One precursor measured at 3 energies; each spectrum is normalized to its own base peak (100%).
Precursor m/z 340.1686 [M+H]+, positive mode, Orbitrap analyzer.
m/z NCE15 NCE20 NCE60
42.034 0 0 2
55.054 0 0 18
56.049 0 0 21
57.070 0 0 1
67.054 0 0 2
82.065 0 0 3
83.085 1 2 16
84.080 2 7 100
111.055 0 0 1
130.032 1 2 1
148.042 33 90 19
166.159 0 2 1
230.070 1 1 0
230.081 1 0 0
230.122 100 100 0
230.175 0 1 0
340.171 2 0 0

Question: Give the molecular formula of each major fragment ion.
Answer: 148.042 C5H10NO2S+, 84.080 C5H10N+, 83.085 C6H11+, 56.049 C3H6N+, 55.054 C4H7+
Question: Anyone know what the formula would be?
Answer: C16H25N3O3S
Question: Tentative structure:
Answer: C1CCCC(S(=O)(=O)N2CCCC(Oc3ccc(C)nn3)C2)C1
